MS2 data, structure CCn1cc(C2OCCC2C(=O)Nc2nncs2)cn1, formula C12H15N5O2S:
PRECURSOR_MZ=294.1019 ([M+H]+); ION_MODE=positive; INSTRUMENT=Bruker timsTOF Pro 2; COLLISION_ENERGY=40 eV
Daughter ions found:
strong (>30%): 127.992 [C3H2N3OS+]
medium (5-30%): 109.077 [C6H9N2+] 102.013 [C2H4N3S+] 167.119 [C9H15N2O+] 119.061 [C7H7N2+] 147.093 [C9H11N2+] 137.108 [C8H13N2+] 149.108 [C9H13N2+] 123.092 [C7H11N2+] 121.078 [C7H9N2+] 193.099 [C10H13N2O2+] 81.045 [C4H5N2+] 94.066 [C6H8N+]
weak (<5%): 120.082 [C8H10N+] 69.009 97.030 [C5H5O2+]
